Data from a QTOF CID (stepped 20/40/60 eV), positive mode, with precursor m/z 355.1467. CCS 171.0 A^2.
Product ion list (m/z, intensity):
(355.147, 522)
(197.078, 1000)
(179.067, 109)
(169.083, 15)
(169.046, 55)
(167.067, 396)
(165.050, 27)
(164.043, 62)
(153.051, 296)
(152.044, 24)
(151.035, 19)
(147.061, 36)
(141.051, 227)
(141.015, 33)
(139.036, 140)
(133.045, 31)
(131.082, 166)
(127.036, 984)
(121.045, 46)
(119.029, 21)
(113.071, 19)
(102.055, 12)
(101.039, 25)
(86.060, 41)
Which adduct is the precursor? [M+H]+
Neutral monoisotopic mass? 354.1391
Candidate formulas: C17H20F2N2O4 (+0.9 ppm), C10H17F3N8O3 (+5.2 ppm), C16H23F4O2P (+6.3 ppm), C18H27O3PS (-6.9 ppm); 76 CHNOPSFCl formulas within 10 ppm
Formula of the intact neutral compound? C17H20F2N2O4
Product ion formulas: 197.078 C11H11F2O+, 167.067 C10H9F2+, 127.036 C7H5F2+
What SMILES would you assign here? NC(=O)C1(O)CCN(C(=O)C2(c3ccc(F)cc3F)CCOCC2)C1
